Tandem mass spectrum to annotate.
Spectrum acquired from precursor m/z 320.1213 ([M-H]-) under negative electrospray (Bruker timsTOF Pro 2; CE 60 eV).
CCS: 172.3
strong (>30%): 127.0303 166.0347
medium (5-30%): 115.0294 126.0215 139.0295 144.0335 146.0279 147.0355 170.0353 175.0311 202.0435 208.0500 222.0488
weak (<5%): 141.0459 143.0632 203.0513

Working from [M-H]-: M = 320.1213 + 1.0073 = 321.1286 Da.
Filtering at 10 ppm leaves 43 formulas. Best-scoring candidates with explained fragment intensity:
C16H17F2N3O2 -1.0 ppm, 96%
C16H20FN3OS -7.9 ppm, 92%
C14H19N5O2S +8.2 ppm, 93%
We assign C16H17F2N3O2, which fits the MS/MS peaks best (-1.0 ppm; RDBE = 9).
Proposed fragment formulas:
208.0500 C12H6N3O-, loss of C4H10F2O
170.0353 C9H4N3O-, loss of C7H12F2O
166.0347 C8H4F2N2-, loss of C8H12NO2
147.0355 C8H4FN2-, loss of C8H12FNO2
146.0279 C8H3FN2-, loss of C8H13FNO2
127.0303 C8H3N2-, loss of C8H13F2NO2
115.0294 C7H3N2-, loss of C9H13F2NO2
Hit: 2-(difluoromethyl)-4-[3-(oxolan-3-yl)azetidine-1-carbonyl]-1H-1,3-benzodiazole, C16H17F2N3O2, O=C(c1cccc2[nH]c(C(F)F)nc12)N1CC(C2CCOC2)C1
Stereoisomers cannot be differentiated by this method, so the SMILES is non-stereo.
